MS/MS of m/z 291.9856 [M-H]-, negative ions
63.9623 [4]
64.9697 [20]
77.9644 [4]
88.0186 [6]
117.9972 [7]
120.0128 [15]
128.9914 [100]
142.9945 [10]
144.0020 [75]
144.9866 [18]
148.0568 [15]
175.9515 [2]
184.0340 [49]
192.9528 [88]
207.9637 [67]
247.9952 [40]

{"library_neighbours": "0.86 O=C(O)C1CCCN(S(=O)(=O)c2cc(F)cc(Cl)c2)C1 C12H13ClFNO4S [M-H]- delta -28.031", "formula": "C10H9ClFNO4S", "precursor_ion": "C10H8ClFNO4S-", "neutral_losses": "CO2 (carbon dioxide) to 247.9952", "rdbe": "6", "smiles": "O=C1CC(NS(=O)(=O)c2cc(F)cc(Cl)c2)CO1", "name": "3-chloro-5-fluoro-N-[(3S)-5-oxooxolan-3-yl]benzene-1-sulfonamide", "instrument": "Bruker timsTOF Pro 2", "collision_energy": "40 eV", "ccs": "155.2"}
